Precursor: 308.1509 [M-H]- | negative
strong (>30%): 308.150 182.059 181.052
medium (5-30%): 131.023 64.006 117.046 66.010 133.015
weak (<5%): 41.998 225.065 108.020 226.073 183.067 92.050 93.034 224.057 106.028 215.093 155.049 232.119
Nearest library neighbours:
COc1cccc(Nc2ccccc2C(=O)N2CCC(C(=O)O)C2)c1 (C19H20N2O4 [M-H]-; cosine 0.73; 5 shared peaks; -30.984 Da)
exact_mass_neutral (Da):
309.1590
Possible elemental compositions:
C13H24FNO6 (-1.9 ppm), C17H19N5O (-2.5 ppm), C9H21ClFN9 (-3.5 ppm), C14H28FNOS2 (-4.7 ppm); 11 CHNOPSFCl formulas within 5 ppm
Assigned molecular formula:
C17H19N5O
Give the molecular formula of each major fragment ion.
225.065 C11H7N5O-, 182.059 C10H6N4-, 181.052 C10H5N4-, 133.015 C5HN4O-, 131.023 C5HN5-
Which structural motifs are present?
benzene ring; imidazole; pyrimidine
Compound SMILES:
c1ccc(Oc2nc(NC3CCCCC3)c3[nH]cnc3n2)cc1
MS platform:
Orbitrap ID-X, MSn scans merged into one pseudo-MS2
Collision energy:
merged NCE 20/40/45/60
